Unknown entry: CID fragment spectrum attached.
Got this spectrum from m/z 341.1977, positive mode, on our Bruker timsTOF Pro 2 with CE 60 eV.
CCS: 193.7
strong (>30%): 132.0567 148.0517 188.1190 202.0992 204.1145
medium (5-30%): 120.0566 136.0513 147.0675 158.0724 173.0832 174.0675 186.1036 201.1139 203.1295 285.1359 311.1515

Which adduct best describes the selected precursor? [M+H]+
Monoisotopic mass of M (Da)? 340.1899
Identify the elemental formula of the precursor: C19H25N4O2+
Assigned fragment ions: 311.1515 C17H19N4O2+, 285.1359 C15H17N4O2+, 202.0992 C11H12N3O+, 186.1036 C11H12N3+, 174.0675 C9H8N3O+, 148.0517 C7H6N3O+, 147.0675 C7H7N4+, 132.0567 C7H6N3+
Suggest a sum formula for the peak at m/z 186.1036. C11H12N3+
Proposed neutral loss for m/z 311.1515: C2H6
Give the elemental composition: C19H24N4O2
Total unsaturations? 10
Moieties: aniline nitrogen; pyridine; piperidine
Q: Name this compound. 5-(5-{6-oxaspiro[2.5]octan-1-yl}-1,2,4-oxadiazol-3-yl)-2-(piperidin-1-yl)pyridine
Write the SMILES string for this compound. C1(c2nc(-c3ccc(N4CCCCC4)nc3)no2)CC12CCOCC2
